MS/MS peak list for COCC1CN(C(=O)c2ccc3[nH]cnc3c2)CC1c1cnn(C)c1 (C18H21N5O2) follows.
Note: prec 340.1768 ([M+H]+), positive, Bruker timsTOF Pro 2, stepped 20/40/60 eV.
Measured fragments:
strong (>30%): 117.0451 [C7H5N2+] 145.0407 [C8H5N2O+]
medium (5-30%): 90.0343 [C6H4N+] 340.1775 [C18H22N5O2+]
CCS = 187.0
